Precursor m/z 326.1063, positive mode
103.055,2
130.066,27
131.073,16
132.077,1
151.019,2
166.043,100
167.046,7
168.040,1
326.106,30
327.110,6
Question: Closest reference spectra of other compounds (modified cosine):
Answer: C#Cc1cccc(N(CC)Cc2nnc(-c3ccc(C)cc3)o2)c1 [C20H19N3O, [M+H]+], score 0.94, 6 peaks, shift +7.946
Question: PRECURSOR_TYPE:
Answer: [M+H]+
Question: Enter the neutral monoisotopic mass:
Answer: 325.0982
Question: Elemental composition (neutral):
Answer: C18H16ClN3O
Question: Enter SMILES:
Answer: Cn1c(CN2CCc3c(Cl)cccc32)nc2ccccc2c1=O
Question: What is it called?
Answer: 2-[(4-chloro-2,3-dihydro-1H-indol-1-yl)methyl]-3-methyl-3,4-dihydroquinazolin-4-one
Question: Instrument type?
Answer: Bruker timsTOF Pro 2
Question: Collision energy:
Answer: 20/40/60 eV combined
Question: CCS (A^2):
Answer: 176.7
